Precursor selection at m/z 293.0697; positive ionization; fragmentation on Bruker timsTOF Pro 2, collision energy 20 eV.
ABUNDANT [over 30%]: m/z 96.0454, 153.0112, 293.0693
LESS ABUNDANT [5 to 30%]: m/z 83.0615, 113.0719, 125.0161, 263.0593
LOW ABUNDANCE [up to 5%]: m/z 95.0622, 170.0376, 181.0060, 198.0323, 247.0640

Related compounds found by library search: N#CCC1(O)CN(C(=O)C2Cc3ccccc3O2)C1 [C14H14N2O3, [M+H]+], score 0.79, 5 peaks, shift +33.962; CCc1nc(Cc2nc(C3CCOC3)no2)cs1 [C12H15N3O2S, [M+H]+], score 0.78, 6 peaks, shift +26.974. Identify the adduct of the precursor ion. [M+H]+. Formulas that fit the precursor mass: C14H13ClN2O3 (+3.3 ppm), C9H18F2O4S2 (+3.3 ppm), C12H10ClFN6 (-5.2 ppm), C18H13O2P (-9.9 ppm), C11H14ClF5O (-10.0 ppm); 58 CHNOPSFCl formulas within 10 ppm. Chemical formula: C14H13ClN2O3. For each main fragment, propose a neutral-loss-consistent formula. 153.0112 C8H6ClO+, 125.0161 C7H6Cl+, 113.0719 C5H9N2O+. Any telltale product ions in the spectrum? 125.0161 = chlorobenzyl. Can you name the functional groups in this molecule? benzene ring, aryl chloride. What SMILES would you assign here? Clc1ccc2c(c1)CC(c1nc(C3CCOC3)no1)O2.
